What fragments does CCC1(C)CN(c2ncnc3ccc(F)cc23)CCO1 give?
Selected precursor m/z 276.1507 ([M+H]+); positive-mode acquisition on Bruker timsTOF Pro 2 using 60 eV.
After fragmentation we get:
163.0672 / 100% | 146.0405 / 83% | 95.0299 / 44% | 122.0405 / 42% |
147.0368 / 37% <C8H4FN2+> | 149.0515 / 34% <C8H6FN2+> | 109.0455 / 26% <C7H6F+> | 126.0344 / 26% |
136.0521 / 22% | 176.0623 / 17% <C9H7FN3+> | 135.0483 / 15% | 164.0661 / 13% |
154.0406 / 11% | 120.0252 / 11% | 162.0591 / 10%
